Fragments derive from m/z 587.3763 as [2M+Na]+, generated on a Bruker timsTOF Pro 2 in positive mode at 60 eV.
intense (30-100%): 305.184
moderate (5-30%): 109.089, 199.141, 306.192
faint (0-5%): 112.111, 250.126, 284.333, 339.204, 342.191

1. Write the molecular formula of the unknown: C15H26N2O3
2. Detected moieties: amide; piperidine
3. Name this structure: N-[1-(2,2-dimethylpropanoyl)piperidin-4-yl]oxolane-3-carboxamide
4. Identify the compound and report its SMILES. CC(C)(C)C(=O)N1CCC(NC(=O)C2CCOC2)CC1
